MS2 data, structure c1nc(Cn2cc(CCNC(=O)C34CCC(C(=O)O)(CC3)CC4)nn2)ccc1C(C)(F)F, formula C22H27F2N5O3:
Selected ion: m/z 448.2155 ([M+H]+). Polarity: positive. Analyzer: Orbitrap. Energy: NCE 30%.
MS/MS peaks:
```
107.0854(24) = C8H11+
135.0804(14) = C9H11O+
153.0909(87) = C9H13O2+
173.0885(49)
203.0977(9)
220.1331(15)
223.1042(100)
241.1149(19)
```
